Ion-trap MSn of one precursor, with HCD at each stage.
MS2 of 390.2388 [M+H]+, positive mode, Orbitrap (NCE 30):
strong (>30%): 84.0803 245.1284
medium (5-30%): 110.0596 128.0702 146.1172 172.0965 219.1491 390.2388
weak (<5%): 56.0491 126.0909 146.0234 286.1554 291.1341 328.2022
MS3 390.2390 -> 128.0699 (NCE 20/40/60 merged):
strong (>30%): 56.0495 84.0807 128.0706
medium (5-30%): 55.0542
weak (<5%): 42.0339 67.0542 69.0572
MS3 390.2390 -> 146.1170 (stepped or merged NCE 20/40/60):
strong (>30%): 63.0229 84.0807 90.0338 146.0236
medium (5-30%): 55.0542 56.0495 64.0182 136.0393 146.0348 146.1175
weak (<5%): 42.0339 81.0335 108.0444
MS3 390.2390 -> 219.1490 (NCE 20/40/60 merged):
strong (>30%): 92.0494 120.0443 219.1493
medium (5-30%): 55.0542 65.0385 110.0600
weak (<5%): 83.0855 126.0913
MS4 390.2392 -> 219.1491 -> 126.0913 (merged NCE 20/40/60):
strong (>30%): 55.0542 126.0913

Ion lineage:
C21H32N3O4+ -(C15H22N2O2)-> C6H10NO2+
C21H32N3O4+ -(C14H16N2O2)-> C7H16NO2+
C21H32N3O4+ -(C8H13NO3)-> C13H19N2O+ -(C6H7N)-> C7H12NO+
1. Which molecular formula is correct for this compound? C21H31N3O4
2. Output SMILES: O=C(Nc1ccc(C(=O)N2CCCCCC2)cc1)N1CCC(OCCO)CC1
